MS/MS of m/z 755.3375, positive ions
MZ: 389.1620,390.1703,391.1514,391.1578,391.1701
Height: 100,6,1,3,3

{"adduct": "[2M+Na]+", "formula": "C17H26N4O3S", "precursor_ion": "C34H52N8NaO6S2+", "instrument": "Bruker timsTOF Pro 2", "collision_energy": "20 eV", "ccs": "265.8"}
